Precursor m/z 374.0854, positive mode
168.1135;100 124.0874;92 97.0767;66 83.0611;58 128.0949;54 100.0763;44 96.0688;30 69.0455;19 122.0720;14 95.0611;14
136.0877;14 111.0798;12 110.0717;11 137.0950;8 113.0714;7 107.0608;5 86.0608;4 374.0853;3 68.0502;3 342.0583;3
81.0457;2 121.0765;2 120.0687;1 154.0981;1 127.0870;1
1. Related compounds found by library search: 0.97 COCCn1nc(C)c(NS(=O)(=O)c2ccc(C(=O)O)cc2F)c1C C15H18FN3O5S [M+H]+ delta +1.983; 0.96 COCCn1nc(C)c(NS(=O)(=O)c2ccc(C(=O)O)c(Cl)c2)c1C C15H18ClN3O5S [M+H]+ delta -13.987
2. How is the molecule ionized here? [M+H]+
3. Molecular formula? C14H19N3O5S2
4. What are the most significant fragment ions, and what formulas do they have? 168.1135 C8H14N3O+, 136.0877 C7H10N3+, 124.0874 C6H10N3+, 122.0720 C6H8N3+, 110.0717 C5H8N3+, 97.0767 C5H9N2+, 96.0688 C5H8N2+, 95.0611 C5H7N2+
5. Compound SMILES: COCCn1nc(C)c(NS(=O)(=O)c2cc(C)c(C(=O)O)s2)c1C
6. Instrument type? Bruker timsTOF Pro 2
7. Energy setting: 40 eV
